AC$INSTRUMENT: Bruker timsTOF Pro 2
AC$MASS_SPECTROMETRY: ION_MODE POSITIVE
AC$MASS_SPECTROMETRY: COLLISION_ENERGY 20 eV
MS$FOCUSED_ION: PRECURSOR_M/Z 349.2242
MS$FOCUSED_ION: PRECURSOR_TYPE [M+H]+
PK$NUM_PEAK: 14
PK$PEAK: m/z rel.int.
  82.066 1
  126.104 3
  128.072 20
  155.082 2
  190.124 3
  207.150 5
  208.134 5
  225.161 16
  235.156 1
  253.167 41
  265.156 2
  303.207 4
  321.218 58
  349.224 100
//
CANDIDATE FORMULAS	C18H28N4O3 (+2.2 ppm), C15H29F5N2O (-8.8 ppm), C16H27F3N4O (+9.3 ppm), C18H33FO3S (+10.0 ppm); 22 CHNOPSFCl formulas within 10 ppm
FORMULA	C18H28N4O3
RDBE	7
GROUPS	carboxylic acid; amide
SMILES	CC(C)(C)c1cn(C2CC(C(=O)O)CC2NC(=O)C2CCCC2)nn1
